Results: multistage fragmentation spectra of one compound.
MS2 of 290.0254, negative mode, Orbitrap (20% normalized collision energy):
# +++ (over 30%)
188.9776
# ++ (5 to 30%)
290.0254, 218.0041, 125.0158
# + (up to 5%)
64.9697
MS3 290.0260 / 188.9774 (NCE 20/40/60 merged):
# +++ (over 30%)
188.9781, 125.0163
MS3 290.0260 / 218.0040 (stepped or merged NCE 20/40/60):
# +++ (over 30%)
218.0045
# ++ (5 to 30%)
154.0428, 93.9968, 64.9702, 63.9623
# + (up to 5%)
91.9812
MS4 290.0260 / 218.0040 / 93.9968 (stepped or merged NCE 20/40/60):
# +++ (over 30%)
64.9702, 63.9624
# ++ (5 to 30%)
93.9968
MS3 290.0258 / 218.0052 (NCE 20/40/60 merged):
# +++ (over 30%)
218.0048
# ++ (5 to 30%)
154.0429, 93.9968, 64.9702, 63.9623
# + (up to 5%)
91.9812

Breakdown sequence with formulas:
C11H13ClNO4S-, minus C4H7NO2 gives C7H6ClO2S-
C11H13ClNO4S-, minus C3H4O2 gives C8H9ClNO2S-, minus C7H5Cl gives CH4NO2S-
{"adduct": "[M-H]-", "formula": "C11H14ClNO4S", "smiles": "c1(S(=O)(=O)N(C)C(C)C(=O)O)cc(Cl)ccc1C"}
